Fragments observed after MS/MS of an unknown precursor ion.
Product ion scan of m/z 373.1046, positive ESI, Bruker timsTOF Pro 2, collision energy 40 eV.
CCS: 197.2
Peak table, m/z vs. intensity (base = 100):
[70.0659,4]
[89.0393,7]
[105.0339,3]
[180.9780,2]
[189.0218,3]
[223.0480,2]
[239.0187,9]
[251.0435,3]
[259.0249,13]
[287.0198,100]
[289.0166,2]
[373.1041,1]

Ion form [M+H]+; neutral M computed as 373.1046 - 1.0073 = 372.0973.
10 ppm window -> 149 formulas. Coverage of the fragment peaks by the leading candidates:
C19H12N6O3 +0.6 ppm, 97%
C11H13F5N6O3 +1.1 ppm, 97%
C19H20N2O2S2 +1.9 ppm, 99%
C16H16ClF3N4O +2.3 ppm, 99%
C16H16ClF3N4O or C19H20N2O2S2? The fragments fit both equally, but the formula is C16H16ClF3N4O (+2.3 ppm, RDBE 9).
How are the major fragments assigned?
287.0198 C12H7ClF3N2O+, loss of C4H10N2
259.0249 C11H7ClF3N2+, loss of C5H10N2O
239.0187 C11H6ClF2N2+, loss of C5H11FN2O
105.0339 C7H5O+, loss of C9H12ClF3N4; benzoyl
70.0659 C4H8N+, loss of C12H9ClF3N3O; pyrrolinium (proline/pyrrolidine immonium)
Explained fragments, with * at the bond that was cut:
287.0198 *C(=O)c1ccc(Cn2cc(Cl)c(C(F)(F)F)n2)cc1
259.0249 *c1ccc(Cn2cc(Cl)c(C(F)(F)F)n2)cc1
105.0339 *C(=O)c1ccc(*)cc1
70.0659 *C1CCNC1
Candidate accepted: O=C(NC1CCNC1)c1ccc(Cn2cc(Cl)c(C(F)(F)F)n2)cc1, C16H16ClF3N4O.
